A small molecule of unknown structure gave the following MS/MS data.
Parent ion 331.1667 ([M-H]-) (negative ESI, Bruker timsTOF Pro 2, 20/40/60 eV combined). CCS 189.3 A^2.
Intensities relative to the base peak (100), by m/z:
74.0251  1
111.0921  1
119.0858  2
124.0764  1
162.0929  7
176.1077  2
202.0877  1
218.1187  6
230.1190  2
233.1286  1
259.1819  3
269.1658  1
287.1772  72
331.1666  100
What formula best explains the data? C18H24N2O4
Substructures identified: carboxylic acid; amide; lactam; benzene ring
Please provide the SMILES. CCCc1ccc(C(=O)NC2CCCCN(CC(=O)O)C2=O)cc1
